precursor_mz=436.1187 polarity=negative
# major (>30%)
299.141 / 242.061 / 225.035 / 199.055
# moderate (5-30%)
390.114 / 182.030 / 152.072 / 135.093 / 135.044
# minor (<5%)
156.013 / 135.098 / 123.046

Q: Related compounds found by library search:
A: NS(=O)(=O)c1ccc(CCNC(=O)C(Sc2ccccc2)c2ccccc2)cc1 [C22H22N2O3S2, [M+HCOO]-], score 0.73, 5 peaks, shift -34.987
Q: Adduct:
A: [M+HCOO]-
Q: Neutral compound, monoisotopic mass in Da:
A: 391.1202
Q: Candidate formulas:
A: C18H21N3O5S (+0.8 ppm), C14H28F2NO3PS2 (-2.9 ppm), C11H24ClFN5O5P (+4.4 ppm), C18H28Cl2NO2P (-7.6 ppm); 136 CHNOPSFCl formulas within 10 ppm
Q: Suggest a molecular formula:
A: C18H21N3O5S
Q: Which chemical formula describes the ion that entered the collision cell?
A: C19H22N3O7S-
Q: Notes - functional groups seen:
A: sulfonamide; urea; benzene ring
Q: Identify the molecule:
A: 3-[2-(1,3-dioxaindan-5-yl)ethyl]-1-[1-(3-sulfamoylphenyl)ethyl]urea
Q: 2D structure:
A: c1ccc(S(N)(=O)=O)cc1C(C)NC(=O)NCCc1ccc2c(c1)OCO2
Q: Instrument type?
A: Bruker timsTOF Pro 2
Q: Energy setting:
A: 40 eV
Q: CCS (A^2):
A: 193.8
